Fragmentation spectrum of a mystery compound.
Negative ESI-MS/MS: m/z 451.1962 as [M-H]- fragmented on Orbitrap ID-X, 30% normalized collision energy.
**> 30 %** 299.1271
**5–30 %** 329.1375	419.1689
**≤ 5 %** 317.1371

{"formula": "C23H32O9", "smiles": "C(C=CCCC)=CCCc1cc(O)c(C2OC(CO)C(O)C(O)C2O)c(O)c1C(=O)OC"}
